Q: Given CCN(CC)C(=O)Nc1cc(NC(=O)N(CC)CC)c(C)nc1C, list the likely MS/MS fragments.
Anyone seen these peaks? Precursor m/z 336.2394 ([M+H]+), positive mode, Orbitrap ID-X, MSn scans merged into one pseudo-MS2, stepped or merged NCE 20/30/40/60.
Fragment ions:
Product m/z,Abund
65.0385,4
66.0337,5
74.0962,4
78.0337,6
79.0415,5
80.0494,3
92.0494,6
93.0446,5
94.0286,4
105.0446,5
107.0603,3
119.0603,6
121.0395,16
134.0474,5
134.0712,3
135.0552,5
162.0661,42
190.0610,100
263.1501,17
336.2393,4
